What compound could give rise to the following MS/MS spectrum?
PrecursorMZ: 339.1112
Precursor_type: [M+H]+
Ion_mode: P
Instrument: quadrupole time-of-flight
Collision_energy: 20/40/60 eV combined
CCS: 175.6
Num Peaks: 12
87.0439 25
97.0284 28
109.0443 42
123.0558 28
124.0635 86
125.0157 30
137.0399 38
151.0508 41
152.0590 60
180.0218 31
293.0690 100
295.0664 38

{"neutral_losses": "C2H6O (ethanol) to 293.0690", "formula": "C16H19ClN2O4", "smiles": "CCOC1(c2nnc(COc3c(C)cccc3Cl)o2)CCOC1"}
